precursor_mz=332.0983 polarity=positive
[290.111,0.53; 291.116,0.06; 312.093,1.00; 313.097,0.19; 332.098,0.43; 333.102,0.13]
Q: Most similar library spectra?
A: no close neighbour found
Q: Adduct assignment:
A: [M+Na]+
Q: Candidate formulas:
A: C15H14F3N3O (+0.6 ppm), C17H18ClF2N (-1.6 ppm), C13H19N5S2 (+2.9 ppm), C12H21ClFN3OS (+4.2 ppm); 41 CHNOPSFCl formulas within 10 ppm
Q: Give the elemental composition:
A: C15H14F3N3O
Q: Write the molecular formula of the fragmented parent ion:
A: C15H14F3N3NaO+
Q: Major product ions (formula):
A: 312.093 C15H13F2N3NaO+, 290.111 C15H14F2N3O+
Q: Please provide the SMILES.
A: O=C(c1c[nH]nc1-c1c(F)cccc1F)N1CCCC1CF
Q: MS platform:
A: Bruker timsTOF Pro 2
Q: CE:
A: 20 eV
Q: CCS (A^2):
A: 238.0
